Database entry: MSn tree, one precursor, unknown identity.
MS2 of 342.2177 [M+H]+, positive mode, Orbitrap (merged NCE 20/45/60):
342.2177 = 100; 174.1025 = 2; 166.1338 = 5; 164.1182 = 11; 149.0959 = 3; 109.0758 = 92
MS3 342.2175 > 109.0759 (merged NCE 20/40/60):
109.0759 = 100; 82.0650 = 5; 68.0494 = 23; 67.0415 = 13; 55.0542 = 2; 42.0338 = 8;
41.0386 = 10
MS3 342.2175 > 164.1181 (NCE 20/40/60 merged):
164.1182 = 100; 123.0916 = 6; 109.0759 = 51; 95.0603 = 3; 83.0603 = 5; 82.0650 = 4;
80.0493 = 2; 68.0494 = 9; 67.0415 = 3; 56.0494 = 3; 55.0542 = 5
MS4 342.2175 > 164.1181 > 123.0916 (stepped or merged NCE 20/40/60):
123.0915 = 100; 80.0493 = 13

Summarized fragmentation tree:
C20H28N3O2+ -(C14H19NO2)-> C6H9N2+
C20H28N3O2+ -(C11H14O2)-> C9H14N3+ -(C2H3N)-> C7H11N2+
Q: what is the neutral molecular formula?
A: C20H27N3O2
Q: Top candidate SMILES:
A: CC(C)c1ccc(OCC(=O)N2CCC(c3cncn3C)CC2)cc1
